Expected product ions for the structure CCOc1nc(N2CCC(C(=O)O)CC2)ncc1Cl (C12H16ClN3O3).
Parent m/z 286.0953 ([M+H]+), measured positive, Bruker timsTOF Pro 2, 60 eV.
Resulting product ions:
s (over 30%):
128.985 [C4H2ClN2O+] 158.012 [C5H5ClN3O+] 184.028 [C7H7ClN3O+]
m (5 to 30%):
73.979 84.081 [C5H10N+] 100.990 [C3H2ClN2+] 103.990 115.990 142.006 [C6H5ClNO+] 170.012 [C6H5ClN3O+] 196.028 [C8H7ClN3O+] 210.044 [C9H9ClN3O+]
CCS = 164.9
